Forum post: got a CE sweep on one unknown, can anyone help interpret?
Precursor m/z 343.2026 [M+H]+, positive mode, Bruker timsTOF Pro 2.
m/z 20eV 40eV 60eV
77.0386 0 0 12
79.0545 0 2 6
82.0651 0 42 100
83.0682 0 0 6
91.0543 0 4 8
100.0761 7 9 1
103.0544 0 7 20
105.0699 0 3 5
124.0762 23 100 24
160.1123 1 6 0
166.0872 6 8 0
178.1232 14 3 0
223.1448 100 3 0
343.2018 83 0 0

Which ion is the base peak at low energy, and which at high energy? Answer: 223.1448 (C12H19N2O2+) and 82.0651 (C5H8N+), respectively.
Identify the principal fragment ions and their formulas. 223.1448 C12H19N2O2+, 178.1232 C11H16NO+, 124.0762 C7H10NO+, 103.0544 C8H7+, 82.0651 C5H8N+, 77.0386 C6H5+. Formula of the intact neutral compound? C20H26N2O3. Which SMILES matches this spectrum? Cc1noc(C)c1C(C)CC(=O)N1CC(C)OCC1c1ccccc1. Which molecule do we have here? 3-(3,5-dimethyl-1,2-oxazol-4-yl)-1-(2-methyl-5-phenylmorpholin-4-yl)butan-1-one.
